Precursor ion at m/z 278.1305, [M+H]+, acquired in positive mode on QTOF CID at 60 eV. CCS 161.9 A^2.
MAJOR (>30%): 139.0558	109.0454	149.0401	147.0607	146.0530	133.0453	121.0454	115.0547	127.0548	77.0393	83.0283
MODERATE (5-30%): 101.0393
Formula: C14H16FN3O2
Smiles: COc1ccc(C2CCCN2c2nnc(C)o2)cc1F
